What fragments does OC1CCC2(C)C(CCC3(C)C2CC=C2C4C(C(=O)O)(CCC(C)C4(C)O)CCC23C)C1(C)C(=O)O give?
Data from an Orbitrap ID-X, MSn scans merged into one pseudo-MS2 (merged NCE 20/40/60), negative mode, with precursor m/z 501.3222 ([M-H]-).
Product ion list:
strong (>30%): 501.320 [C30H45O6-]
medium (5-30%): 71.050 [C4H7O-] 379.298 [C27H39O-] 439.319 [C29H43O3-]
